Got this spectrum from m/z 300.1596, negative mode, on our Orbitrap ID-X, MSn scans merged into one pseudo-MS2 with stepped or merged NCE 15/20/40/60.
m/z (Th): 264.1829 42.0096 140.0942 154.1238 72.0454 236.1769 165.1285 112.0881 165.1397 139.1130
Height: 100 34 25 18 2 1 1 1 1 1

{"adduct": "[M+Cl]-", "neutral_mass": "265.1903", "formula": "C13H23N5O", "fragments": "264.1829 C13H22N5O-; 154.1238 C9H16NO-; 140.0942 C5H10N5-", "neutral_losses": "ClH (hydrogen chloride) to 264.1829", "smiles": "CC(CN(C)C(=O)C1CCCC1(C)C)c1nn[nH]n1"}
